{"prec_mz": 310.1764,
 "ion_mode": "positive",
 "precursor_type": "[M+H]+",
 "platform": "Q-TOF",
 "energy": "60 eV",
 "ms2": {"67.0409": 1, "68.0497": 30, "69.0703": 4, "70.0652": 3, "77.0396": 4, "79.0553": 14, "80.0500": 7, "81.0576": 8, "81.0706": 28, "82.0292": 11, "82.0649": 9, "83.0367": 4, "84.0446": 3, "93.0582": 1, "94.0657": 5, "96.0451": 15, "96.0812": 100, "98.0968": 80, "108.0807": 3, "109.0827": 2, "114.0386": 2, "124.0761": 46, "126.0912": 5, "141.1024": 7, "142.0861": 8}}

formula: C15H23N3O4
smiles: CC1CC(C(=O)O)CN(C(=O)NC2CC(=O)N(C3CC3)C2)C1
name: 1-[(1-cyclopropyl-5-oxopyrrolidin-3-yl)carbamoyl]-5-methylpiperidine-3-carboxylic acid
